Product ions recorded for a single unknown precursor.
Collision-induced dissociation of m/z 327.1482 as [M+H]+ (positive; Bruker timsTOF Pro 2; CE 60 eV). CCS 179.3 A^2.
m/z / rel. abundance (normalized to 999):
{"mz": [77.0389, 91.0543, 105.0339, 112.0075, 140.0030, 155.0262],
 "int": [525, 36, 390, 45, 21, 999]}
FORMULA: C16H23ClN2O3
SMILES: CNC(=O)C1(COC)CCCN1Cc1ccc(OC)c(Cl)c1
NAME: 1-[(3-chloro-4-methoxyphenyl)methyl]-2-(methoxymethyl)-N-methylpyrrolidine-2-carboxamide
